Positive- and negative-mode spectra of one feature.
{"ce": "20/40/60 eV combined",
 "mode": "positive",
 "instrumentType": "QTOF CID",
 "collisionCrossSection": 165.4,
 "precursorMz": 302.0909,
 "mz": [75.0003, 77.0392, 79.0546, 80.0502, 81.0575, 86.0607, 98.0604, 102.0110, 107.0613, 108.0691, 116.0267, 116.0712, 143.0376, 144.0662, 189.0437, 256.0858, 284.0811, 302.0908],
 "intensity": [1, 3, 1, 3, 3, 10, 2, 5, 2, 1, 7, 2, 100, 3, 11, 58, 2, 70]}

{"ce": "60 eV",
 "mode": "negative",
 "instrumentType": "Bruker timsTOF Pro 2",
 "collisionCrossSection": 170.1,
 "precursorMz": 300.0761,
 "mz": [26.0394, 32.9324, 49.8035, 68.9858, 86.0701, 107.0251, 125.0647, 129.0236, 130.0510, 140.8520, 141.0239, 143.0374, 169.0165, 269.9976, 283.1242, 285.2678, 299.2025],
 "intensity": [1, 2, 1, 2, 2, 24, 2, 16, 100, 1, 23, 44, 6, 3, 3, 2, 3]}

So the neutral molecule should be 301.0836 from 302.0909 as [M+H]+; 301.0834 from 300.0761 as [M-H]-.
- What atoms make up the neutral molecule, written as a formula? C12H16ClN3O4
- Major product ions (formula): from the [M-H]- precursor, 169.0165 C7H6ClN2O-; 143.0374 C6H8ClN2-; 141.0239 C6H6ClN2-; 130.0510 C5H8NO3-; 129.0236 C5H6ClN2-
- In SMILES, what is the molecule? Cc1nn(CC(=O)N2CCOCC2C(=O)O)c(C)c1Cl
